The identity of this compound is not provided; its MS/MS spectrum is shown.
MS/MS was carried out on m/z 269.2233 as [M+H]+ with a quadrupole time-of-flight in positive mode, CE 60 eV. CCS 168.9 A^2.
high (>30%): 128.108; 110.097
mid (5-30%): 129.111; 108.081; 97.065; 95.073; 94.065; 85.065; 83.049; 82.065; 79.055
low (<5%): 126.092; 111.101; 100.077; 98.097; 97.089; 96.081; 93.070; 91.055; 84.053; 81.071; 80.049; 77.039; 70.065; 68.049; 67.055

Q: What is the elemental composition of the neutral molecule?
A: C15H28N2O2
Q: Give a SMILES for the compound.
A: C1CCCCCN(C(=O)CN2CCC(CO)CC2)C1
Q: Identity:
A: 1-(azocan-1-yl)-2-[4-(hydroxymethyl)piperidin-1-yl]ethan-1-one
